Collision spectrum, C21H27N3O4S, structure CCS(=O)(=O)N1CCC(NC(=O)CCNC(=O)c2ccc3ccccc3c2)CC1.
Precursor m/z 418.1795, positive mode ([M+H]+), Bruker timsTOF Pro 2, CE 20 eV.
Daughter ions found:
W below 5%: 176.074 | M 5-30%: 155.050 193.101 247.112 | S above 30% of base peak: 226.087 418.180
